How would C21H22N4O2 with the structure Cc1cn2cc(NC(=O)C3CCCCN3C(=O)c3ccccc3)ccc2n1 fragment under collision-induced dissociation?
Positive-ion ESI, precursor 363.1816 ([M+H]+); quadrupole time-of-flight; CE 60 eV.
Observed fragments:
ProductMz	I
77.039	27
105.034	66
121.076	38
147.080	33
148.087	100
174.067	33
252.114	41
Collision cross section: 195.1
